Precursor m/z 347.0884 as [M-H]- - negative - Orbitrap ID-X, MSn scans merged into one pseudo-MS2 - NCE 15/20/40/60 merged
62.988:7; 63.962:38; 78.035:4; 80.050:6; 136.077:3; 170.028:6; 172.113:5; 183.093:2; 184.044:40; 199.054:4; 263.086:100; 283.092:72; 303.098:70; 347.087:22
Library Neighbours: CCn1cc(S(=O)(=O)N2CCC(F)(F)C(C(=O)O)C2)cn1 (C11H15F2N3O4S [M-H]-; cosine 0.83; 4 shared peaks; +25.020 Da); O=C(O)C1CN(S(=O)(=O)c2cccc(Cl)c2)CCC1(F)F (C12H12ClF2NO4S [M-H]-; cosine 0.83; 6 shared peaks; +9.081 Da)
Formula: C14H18F2N2O4S
Smiles: CN(C)c1cccc(S(=O)(=O)N2CCC(F)(F)C(C(=O)O)C2)c1
